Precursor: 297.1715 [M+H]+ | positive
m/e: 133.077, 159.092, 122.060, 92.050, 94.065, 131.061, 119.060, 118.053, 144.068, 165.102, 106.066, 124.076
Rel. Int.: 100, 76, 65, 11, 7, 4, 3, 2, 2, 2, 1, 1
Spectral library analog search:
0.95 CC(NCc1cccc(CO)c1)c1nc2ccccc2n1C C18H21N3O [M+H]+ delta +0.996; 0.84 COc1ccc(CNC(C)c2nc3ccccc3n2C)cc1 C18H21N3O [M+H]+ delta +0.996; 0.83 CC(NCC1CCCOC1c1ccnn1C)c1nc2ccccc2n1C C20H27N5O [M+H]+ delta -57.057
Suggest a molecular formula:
C17H20N4O
What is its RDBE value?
10
Present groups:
methoxy, secondary amine, benzene ring, pyridine, imidazole
Top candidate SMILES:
COc1ccc(CNC(C)c2nc3ccccc3n2C)cn1
Instrument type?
Bruker timsTOF Pro 2
Energy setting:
40 eV
CCS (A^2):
162.5
